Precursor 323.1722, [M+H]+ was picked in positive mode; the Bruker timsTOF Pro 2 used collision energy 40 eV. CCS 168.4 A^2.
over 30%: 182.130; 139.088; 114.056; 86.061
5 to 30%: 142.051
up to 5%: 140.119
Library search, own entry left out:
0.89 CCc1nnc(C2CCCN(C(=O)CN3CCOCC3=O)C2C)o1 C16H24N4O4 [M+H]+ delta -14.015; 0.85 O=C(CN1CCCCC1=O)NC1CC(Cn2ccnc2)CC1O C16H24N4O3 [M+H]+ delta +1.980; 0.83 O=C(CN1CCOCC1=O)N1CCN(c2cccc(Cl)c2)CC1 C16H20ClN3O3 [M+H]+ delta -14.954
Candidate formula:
C15H22N4O4
Compound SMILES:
Cc1nnc(C2CCCN(C(=O)CN3CCOCC3=O)C2C)o1
Proposed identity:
4-{2-[(2S,3S)-2-methyl-3-(5-methyl-1,3,4-oxadiazol-2-yl)piperidin-1-yl]-2-oxoethyl}morpholin-3-one
